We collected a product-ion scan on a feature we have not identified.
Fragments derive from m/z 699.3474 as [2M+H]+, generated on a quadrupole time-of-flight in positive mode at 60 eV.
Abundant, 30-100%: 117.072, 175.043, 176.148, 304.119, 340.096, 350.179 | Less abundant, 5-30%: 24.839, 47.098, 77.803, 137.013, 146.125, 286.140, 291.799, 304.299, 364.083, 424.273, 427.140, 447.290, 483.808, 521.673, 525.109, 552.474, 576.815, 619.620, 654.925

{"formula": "C19H27NO3S", "groups": "amide, sulfone, benzene ring, pyrrolidine", "smiles": "CC1(C)CC(c2ccccc2)N(C(=O)CC2CCCS(=O)(=O)C2)C1"}
